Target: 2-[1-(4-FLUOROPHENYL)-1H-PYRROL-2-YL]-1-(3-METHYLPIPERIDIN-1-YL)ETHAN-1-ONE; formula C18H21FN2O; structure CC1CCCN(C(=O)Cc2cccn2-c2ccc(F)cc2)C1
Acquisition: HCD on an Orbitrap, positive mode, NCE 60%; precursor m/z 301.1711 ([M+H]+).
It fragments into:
55.0541:181 83.0854:74 96.0443:33 100.1120:408 135.0916:26 145.0647:25 146.0527:23 147.0605:136 154.0651:102 155.0603:29 173.0639:21 174.0714:999
